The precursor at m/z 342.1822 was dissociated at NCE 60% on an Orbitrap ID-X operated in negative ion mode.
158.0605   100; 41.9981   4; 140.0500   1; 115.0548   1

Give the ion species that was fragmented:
[M-H]-
Formula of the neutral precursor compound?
C19H25N3O3
What's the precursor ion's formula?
C19H24N3O3-
Product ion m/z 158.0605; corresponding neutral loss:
C9H16N2O2
Resolved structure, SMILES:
CCN(CC)C(=O)CCCNC(=O)Cc1cc2ccccc2c(=O)[nH]1
